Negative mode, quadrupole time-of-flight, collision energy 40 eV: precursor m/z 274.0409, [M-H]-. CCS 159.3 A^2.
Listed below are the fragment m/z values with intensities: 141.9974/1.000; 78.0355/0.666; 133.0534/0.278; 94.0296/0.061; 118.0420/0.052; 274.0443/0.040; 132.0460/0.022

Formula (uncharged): C11H9N5O2S. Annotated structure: O=S(=O)(Nc1nc2ccccn2n1)c1cccnc1.
